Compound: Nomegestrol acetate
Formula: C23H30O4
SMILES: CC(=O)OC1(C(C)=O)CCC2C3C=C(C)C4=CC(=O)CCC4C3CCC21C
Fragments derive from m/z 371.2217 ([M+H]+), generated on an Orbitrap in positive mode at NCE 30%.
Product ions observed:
mass_to_charge: [43.0178, 133.1011, 157.1012, 161.0960, 171.0805, 173.0961, 175.1118, 209.1326, 210.1404, 211.1482, 235.1481, 241.1584, 251.1431, 251.1792, 253.1585, 267.1741, 268.1820, 269.1900, 293.1899, 311.2007]
intensity: [17, 25, 16, 21, 13, 60, 100, 44, 24, 34, 32, 10, 17, 36, 58, 33, 67, 30, 24, 50]
